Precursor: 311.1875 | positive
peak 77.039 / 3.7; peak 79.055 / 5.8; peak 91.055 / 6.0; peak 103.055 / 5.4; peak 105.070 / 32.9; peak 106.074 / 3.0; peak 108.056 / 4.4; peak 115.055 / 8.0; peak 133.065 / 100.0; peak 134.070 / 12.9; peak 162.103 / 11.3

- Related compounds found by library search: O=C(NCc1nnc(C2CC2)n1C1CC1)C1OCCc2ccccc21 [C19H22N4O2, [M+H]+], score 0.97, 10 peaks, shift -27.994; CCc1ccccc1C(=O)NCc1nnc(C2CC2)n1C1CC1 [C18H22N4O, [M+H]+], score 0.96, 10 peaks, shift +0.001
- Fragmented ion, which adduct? [M+H]+
- Monoisotopic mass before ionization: 310.1794
- Best-fit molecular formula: C18H22N4O
- Key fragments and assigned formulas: 162.103 C9H12N3+, 133.065 C9H9O+, 105.070 C8H9+
- Tentative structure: CCc1ccccc1C(=O)NC1CCCN(c2ncccn2)C1
- Instrument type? Bruker timsTOF Pro 2
- Collision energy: 40 eV
- CCS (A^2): 173.4
